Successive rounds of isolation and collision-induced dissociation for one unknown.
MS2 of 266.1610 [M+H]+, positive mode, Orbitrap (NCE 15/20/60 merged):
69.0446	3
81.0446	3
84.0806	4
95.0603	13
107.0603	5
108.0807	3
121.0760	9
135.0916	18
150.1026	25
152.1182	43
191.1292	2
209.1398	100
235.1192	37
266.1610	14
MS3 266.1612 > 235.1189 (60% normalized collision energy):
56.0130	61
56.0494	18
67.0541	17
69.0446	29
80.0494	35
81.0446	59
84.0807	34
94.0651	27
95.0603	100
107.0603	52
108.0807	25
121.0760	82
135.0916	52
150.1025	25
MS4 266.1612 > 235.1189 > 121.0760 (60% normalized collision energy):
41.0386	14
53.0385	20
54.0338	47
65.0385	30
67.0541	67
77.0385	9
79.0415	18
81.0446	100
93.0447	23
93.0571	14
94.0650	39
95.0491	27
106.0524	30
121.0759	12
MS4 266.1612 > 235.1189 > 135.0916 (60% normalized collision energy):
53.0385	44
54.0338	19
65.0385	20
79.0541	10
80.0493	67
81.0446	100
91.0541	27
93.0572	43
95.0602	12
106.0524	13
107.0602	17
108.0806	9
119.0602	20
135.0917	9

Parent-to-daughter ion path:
C12H20N5O2+ -(CH5N)-> C11H15N4O2+ -(C4H6N2O2)-> C7H9N2+
C12H20N5O2+ -(CH5N)-> C11H15N4O2+ -(C3H4N2O2)-> C8H11N2+
Anyone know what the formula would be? C12H19N5O2
Output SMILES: CNC(=O)NCC(=O)N1CCC(c2cnc[nH]2)CC1
